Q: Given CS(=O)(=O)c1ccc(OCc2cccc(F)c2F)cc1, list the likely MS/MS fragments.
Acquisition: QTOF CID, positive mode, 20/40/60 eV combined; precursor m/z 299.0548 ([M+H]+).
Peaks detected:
101.0199 86
107.0295 54
127.0358 999
170.0529 23
172.0196 21
220.0696 34
299.0550 269
CCS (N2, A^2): 169.2
